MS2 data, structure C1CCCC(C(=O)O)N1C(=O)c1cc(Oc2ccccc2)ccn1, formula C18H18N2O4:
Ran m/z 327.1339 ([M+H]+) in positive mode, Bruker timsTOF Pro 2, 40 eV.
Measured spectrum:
high, 30-100%	170.0610
mid, 5-30%	281.1293, 84.0810, 115.0547
low, 0-5%	198.0557, 156.0232, 188.0715
Ion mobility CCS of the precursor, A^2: 176.9
